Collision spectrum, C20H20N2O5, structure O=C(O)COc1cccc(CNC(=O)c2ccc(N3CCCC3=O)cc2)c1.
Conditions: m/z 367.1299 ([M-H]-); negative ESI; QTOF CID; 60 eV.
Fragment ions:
• 120.0454 = 1.00 (C7H6NO-)
• 148.0403 = 0.74 (C8H6NO2-)
• 93.0348 = 0.50 (C6H5O-)
• 203.0822 = 0.44
• 291.1138 = 0.29 (C18H15N2O2-)
• 160.0770 = 0.28 (C10H10NO-)
• 309.1256 = 0.18 (C18H17N2O3-)
• 118.0293 = 0.15 (C7H4NO-)
• 281.1304 = 0.07 (C17H17N2O2-)
• 265.1361 = 0.07 (C17H17N2O-)
• 235.0879 = 0.06 (C15H11N2O-)
• 241.0951 = 0.04
• 273.1061 = 0.03 (C18H13N2O-)
• 307.1118 = 0.03 (C18H15N2O3-)
• 265.0975 = 0.03
• 266.1050 = 0.03
• 132.0444 = 0.02
• 263.1175 = 0.02
• 147.0552 = 0.02
